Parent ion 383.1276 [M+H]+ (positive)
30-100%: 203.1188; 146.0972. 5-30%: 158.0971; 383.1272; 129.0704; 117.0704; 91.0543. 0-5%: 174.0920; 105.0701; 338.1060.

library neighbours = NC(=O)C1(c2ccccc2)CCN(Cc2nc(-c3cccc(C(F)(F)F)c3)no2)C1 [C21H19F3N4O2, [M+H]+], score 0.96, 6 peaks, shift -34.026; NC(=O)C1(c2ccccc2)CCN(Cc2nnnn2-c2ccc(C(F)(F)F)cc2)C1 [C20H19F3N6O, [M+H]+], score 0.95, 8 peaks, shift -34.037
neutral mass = 382.1197
formula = C20H19ClN4O2
smiles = NC(=O)C1(c2ccccc2)CCN(Cc2nc(-c3ccc(Cl)cc3)no2)C1
instrument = Bruker timsTOF Pro 2
collision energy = stepped 20/40/60 eV
ccs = 195.9
